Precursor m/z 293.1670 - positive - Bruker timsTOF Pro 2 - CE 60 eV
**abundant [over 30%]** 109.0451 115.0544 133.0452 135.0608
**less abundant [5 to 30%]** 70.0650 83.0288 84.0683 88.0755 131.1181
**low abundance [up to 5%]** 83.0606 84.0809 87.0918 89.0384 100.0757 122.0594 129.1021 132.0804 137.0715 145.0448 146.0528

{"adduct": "[M+H]+", "neutral_mass": "292.1587", "precursor_ion": "C16H22FN2O2+", "fragments": "135.0608 C9H8F+, 133.0452 C9H6F+, 115.0544 C9H7+, 109.0451 C7H6F+, 88.0755 C4H10NO+", "diagnostic_ions": "109.0451 = fluorobenzyl", "formula": "C16H21FN2O2", "rdbe": "7", "groups": "amide; alcohol; tertiary amine; benzene ring; piperazine; aryl fluoride", "smiles": "O=C(CC=Cc1cccc(F)c1)N1CCN(CCO)CC1"}
